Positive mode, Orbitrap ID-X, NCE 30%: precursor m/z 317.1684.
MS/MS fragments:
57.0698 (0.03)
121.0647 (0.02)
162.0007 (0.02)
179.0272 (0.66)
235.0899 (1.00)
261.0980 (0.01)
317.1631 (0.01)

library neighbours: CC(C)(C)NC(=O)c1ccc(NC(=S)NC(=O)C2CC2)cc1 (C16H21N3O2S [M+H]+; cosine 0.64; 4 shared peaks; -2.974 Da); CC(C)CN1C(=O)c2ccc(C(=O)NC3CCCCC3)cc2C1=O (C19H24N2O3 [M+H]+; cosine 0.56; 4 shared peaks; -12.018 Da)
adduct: [M+H]+
neutral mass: 316.1609
formula: C18H24N2OS
fragments: 235.0899 C12H15N2OS+, 179.0272 C8H7N2OS+, 57.0698 C4H9+
diagnostic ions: 57.0698 = butyl cation
rdbe: 8
name: 2-(butylsulfanyl)-3-cyclohexylquinazolin-4(3H)-one
smiles: CCCCSc1nc2ccccc2c(=O)n1C1CCCCC1
